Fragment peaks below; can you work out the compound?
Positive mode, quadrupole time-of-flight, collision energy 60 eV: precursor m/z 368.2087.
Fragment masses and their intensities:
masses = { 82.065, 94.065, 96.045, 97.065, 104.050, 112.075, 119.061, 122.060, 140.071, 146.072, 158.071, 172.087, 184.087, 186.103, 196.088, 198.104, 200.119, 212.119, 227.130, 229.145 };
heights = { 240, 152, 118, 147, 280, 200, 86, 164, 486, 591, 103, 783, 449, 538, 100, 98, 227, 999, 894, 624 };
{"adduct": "[M+H]+", "formula": "C20H25N5O2", "groups": "amide, lactam, benzene ring, piperidine", "smiles": "O=C1CCC(CCC(=O)N2CCC(c3nc(-c4ccccc4)n[nH]3)CC2)N1"}
